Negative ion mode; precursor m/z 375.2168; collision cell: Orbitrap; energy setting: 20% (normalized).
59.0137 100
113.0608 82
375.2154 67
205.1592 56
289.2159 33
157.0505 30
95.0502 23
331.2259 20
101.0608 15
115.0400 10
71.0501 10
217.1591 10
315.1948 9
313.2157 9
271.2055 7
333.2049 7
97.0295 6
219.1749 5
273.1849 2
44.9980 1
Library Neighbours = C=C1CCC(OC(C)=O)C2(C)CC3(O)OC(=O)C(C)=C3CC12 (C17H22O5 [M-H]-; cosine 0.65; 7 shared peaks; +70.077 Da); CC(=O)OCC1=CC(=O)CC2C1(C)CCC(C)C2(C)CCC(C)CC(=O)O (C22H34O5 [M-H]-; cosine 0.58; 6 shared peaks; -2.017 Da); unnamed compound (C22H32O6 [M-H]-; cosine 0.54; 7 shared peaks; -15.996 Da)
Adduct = [M-H]-
Formula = C22H32O5
Precursor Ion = C22H31O5-
Fragments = 331.2259 C21H31O3-, 289.2159 C19H29O2-, 205.1592 C14H21O-, 157.0505 C7H9O4-, 113.0608 C6H9O2-, 101.0608 C5H9O2-, 95.0502 C6H7O-, 59.0137 C2H3O2-
Diagnostic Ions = 59.0137 = acetate or sugar cross-ring ion
Class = Lipids and lipid-like molecules > Prenol lipids > Diterpenoids
Groups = carboxylic acid, ester, ketone
Name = 16-Acetoxy-6-oxo-7,13-labdadien-15-oic acid
Smiles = CC(=O)OCC(=CC(=O)O)CCC1C(C)=CC(=O)C2C(C)(C)CCCC12C
Reported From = Acritopappus confertus
